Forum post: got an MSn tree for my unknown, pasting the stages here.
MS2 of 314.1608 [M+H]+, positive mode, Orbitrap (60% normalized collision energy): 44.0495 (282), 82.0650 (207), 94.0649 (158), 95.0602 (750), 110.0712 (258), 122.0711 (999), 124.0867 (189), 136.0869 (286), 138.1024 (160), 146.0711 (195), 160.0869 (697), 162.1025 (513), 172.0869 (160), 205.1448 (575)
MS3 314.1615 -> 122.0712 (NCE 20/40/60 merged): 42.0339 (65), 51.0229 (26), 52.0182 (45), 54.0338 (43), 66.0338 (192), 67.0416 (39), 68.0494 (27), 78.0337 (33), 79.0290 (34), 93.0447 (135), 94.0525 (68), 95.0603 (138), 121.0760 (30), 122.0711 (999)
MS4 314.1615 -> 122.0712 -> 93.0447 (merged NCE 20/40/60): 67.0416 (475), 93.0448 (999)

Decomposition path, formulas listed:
C16H20N5O2+ -(C10H12N2O2)-> C6H8N3+ -(CH3N)-> C5H5N2+
Question: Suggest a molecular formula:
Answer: C16H19N5O2
Question: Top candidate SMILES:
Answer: Cc1ccc(N2CC3CN(C(=O)c4cc(C)on4)CC3C2)nn1
